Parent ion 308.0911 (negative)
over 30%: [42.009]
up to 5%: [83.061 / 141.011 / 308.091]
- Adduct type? [M-H]-
- Which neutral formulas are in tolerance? C8H17Cl2N9 (-0.1 ppm), C11H17F6NS (-0.7 ppm), C12H24NO2PS2 (-0.7 ppm), C13H16ClN5O2 (-2.8 ppm), C8H18F3N3O4S (+4.4 ppm); 25 CHNOPSFCl formulas within 5 ppm
- Assigned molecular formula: C13H16ClN5O2
- Rings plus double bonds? 8
- Functional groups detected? amide, benzene ring, aryl chloride
- Connectivity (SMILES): CCCn1nnnc1NC(=O)COc1ccc(Cl)cc1C
- Instrument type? Orbitrap ID-X
- Which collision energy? NCE 30
